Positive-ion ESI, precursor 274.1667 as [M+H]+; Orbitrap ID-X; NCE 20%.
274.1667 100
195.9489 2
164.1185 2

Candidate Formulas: C6H21ClFN9 (+0.6 ppm), C14H19N5O (+1.7 ppm), C14H27NS2 (+3.4 ppm); 5 CHNOPSFCl formulas within 5 ppm
Formula: C14H19N5O
Smiles: Cc1cc(=O)[nH]c(CNc2cc(CC(C)C)ncn2)n1
